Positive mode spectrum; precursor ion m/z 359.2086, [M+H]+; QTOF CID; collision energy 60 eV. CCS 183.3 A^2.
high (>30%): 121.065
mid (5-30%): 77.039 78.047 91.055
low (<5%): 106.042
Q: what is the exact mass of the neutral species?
358.2005
Which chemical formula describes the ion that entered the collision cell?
C19H27N4O3+
Exercise: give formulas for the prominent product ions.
121.065 C8H9O+; 106.042 C5H4N3+; 91.055 C7H7+; 78.047 C6H6+; 77.039 C6H5+
Annotation, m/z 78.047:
C6H6+
What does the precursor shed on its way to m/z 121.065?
C11H18N4O2
Which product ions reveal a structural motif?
121.065 = methoxybenzyl, 91.055 = benzyl/tropylium, 77.039 = phenyl
Identify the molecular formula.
C19H26N4O3
Calc. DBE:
9
Can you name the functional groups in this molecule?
alcohol; methoxy; tertiary amine; aniline nitrogen; benzene ring
Proposed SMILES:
COc1ccc(CN2CCCN(c3cncc(OCCO)n3)CC2)cc1
